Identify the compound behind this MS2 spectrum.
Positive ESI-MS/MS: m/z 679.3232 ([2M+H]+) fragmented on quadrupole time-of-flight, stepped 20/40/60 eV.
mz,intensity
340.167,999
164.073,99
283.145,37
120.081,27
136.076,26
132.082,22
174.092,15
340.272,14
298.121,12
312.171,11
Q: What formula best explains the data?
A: C19H21N3O3
Q: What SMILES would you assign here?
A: CC(C)c1cc(C(=O)N2CCN(c3ccccc3)C(=O)C2)cc(O)n1
